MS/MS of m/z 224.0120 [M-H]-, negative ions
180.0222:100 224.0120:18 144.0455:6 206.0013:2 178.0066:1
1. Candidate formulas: C10H8ClNO3 (0.0 ppm), C9H8NO4P (+0.8 ppm), C8H10ClF2NS (+1.0 ppm), C5H5F2N3O5 (-2.0 ppm), C8H4FN3O4 (+3.1 ppm); 9 CHNOPSFCl formulas within 5 ppm
2. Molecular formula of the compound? C10H8ClNO3
3. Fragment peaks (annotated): 180.0222 C9H7ClNO-, 144.0455 C9H6NO-
4. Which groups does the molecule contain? carboxylic acid; lactam; benzene ring; aryl chloride
5. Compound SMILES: O=C(O)CC1C(=O)Nc2ccc(Cl)cc21
6. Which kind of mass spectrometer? Orbitrap ID-X
7. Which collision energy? 20% (normalized)
